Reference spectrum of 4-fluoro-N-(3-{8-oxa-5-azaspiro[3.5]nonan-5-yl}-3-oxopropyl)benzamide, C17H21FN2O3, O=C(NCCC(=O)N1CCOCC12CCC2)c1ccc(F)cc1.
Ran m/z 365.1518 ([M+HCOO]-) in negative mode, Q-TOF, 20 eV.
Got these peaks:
| m/z | rel. int. |
|---|---|
| 138.0362 | 999 |
| 145.0286 | 66 |
| 255.0486 | 36 |
| 297.1148 | 33 |
| 319.1506 | 362 |
CCS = 184.9
